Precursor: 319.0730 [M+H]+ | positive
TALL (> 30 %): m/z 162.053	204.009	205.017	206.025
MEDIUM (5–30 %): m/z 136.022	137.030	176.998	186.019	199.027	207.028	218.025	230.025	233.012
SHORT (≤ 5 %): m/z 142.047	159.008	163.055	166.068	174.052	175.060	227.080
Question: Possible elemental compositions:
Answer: C13H13F3N2O2S (+2.3 ppm), C11H20Cl2O6 (+6.4 ppm), C23H10O2 (-7.4 ppm), C9H16ClFN2O7 (+8.5 ppm), C8H11F5N6S (-9.1 ppm); 81 CHNOPSFCl formulas within 10 ppm
Question: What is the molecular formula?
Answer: C13H13F3N2O2S
Question: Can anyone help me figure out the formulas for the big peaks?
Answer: 233.012 C9H6F3NOS+, 230.025 C10H7F3NS+, 218.025 C9H7F3NS+, 206.025 C8H7F3NS+, 205.017 C8H6F3NS+, 204.009 C8H5F3NS+, 186.019 C8H6F2NS+, 162.053 C7H7F3N+
Question: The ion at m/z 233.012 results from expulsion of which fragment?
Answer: C4H8NO
Question: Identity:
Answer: N-{2-[(2-cyanoethyl)sulfanyl]-5-(trifluoromethyl)phenyl}-2-methoxyacetamide
Question: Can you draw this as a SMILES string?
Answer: C(CC#N)Sc1ccc(C(F)(F)F)cc1NC(=O)COC
Question: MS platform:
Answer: Bruker timsTOF Pro 2
Question: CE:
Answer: 40 eV
Question: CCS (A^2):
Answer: 167.1
